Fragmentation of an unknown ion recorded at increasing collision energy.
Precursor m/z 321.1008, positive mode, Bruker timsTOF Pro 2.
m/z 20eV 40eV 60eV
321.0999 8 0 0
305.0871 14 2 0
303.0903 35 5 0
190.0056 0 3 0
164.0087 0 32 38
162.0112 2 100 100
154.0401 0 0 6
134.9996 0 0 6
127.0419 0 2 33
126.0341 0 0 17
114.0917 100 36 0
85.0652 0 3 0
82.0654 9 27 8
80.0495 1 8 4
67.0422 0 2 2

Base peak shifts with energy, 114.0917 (C6H12NO+) first, then 162.0112 (C9H5ClN+) at the top of the ramp.
{"adduct": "[M+H]+", "formula": "C16H17ClN2O3", "smiles": "COC1CC(CO)N(C(=O)c2ccc3ccc(Cl)cc3n2)C1"}
